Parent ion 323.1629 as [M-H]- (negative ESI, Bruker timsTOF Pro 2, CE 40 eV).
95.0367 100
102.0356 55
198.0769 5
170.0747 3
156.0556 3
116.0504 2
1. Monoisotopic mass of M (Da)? 324.1699
2. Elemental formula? C17H20N6O
3. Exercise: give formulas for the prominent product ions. 198.0769 C10H8N5-; 156.0556 C9H6N3-; 102.0356 C7H4N-; 95.0367 C3H3N4-
4. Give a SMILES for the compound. N#Cc1ccc(Cn2cnc(NC(=O)NCCC3CCC3)n2)cc1
